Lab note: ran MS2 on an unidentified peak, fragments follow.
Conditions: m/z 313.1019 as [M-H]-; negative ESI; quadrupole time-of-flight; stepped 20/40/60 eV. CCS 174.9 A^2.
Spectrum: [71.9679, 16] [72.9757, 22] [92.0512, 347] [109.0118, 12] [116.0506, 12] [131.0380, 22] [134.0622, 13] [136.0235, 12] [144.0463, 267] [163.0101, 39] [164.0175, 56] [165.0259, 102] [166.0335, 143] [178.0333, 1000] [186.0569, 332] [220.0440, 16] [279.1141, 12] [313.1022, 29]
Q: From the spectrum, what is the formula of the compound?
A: C17H18N2O2S
Q: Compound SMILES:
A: C(SC(C)C(=O)Nc1ccccc1)C(=O)Nc1ccccc1
